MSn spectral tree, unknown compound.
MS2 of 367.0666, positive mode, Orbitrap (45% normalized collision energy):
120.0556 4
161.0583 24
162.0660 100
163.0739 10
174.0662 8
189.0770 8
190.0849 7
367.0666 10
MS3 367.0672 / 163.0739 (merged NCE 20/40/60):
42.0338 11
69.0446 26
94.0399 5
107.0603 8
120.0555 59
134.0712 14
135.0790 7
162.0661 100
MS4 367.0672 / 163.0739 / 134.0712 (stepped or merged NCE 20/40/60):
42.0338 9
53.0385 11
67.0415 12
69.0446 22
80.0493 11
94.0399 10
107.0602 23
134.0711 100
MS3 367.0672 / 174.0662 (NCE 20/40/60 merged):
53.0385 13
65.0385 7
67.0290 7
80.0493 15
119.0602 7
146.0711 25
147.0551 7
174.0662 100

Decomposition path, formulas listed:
C15H13F2N4O3S+, minus C7H4F2NO2S gives C8H9N3O+, minus CHO gives C7H8N3+
C15H13F2N4O3S+, minus C6H5F2NO2S gives C9H8N3O+
How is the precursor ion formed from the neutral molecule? [M+H]+. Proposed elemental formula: C15H12F2N4O3S. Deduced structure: O=c1c2c(nc3cc[nH]n13)CCN(S(=O)(=O)c1cc(F)cc(F)c1)C2.
